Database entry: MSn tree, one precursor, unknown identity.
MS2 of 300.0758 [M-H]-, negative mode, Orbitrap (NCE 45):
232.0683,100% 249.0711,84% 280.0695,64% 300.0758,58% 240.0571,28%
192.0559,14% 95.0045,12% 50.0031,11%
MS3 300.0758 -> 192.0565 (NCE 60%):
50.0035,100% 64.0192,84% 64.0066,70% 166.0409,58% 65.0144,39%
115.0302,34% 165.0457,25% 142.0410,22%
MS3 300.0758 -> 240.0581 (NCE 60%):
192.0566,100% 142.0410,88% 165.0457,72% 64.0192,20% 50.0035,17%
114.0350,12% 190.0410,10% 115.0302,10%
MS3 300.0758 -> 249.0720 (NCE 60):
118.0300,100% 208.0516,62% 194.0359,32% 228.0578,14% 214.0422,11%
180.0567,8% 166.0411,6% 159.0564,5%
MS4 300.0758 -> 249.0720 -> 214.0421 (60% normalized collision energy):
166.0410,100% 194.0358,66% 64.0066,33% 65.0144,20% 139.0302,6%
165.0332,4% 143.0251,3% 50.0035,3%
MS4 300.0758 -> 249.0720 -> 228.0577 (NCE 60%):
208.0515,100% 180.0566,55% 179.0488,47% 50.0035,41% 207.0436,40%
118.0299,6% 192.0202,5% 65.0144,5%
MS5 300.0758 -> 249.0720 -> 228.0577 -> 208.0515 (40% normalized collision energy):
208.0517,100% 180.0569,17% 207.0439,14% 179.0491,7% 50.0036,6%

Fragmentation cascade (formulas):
C13H10F4N3O- -(CH4F4O)-> C12H6N3-
C13H10F4N3O- -(F3H3)-> C13H7FN3O-
C13H10F4N3O- -(CHF2)-> C12H9F2N3O- -(CH4F)-> C11H5FN3O-
C13H10F4N3O- -(CHF2)-> C12H9F2N3O- -(FH2)-> C12H7FN3O- -(FH)-> C12H6N3O-
Formula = C13H11F4N3O
Smiles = n1c(C(F)F)cc(Nc2ccc(OC(F)F)cc2)nc1C
